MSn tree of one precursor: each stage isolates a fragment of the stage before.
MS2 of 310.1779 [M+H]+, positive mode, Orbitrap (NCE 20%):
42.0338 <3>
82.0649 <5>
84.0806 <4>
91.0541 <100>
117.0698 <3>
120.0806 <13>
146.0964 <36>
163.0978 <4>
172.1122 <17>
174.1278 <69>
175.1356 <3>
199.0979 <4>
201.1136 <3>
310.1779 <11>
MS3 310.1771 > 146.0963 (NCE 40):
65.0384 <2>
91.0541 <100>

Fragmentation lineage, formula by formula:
C16H20N7+ -(C6H8N6)-> C10H12N+
What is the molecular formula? C16H19N7
Any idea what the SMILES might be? c1ccc(CN2CCC(Nc3ccc4nnnn4n3)CC2)cc1
